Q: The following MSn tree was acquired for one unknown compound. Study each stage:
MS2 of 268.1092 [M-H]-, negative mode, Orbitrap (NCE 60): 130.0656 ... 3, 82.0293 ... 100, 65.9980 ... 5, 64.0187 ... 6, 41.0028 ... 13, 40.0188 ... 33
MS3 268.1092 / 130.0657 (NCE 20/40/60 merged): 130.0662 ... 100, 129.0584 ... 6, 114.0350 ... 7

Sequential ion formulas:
C15H14N3O2-, minus C6H6N2O2 gives C9H8N-
1. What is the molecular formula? C15H15N3O2
2. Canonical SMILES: Cc1ccc2[nH]c(C(=O)NCc3cc(C)on3)cc2c1
